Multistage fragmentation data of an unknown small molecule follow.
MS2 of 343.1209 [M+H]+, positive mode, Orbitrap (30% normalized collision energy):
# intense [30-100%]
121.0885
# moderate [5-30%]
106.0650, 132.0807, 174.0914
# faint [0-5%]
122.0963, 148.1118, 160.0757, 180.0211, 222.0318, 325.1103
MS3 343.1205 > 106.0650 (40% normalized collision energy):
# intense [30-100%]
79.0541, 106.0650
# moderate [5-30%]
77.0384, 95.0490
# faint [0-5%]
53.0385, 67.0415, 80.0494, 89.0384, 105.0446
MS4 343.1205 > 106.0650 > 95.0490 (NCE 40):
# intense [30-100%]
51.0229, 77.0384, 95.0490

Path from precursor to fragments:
C19H20ClN2O2+ -(C12H12ClNO2)-> C7H8N+
1. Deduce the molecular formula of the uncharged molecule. C19H19ClN2O2
2. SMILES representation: c1c(Cl)ccc(N2C(=O)CC(Nc3ccc(CC)cc3)C2=O)c1C
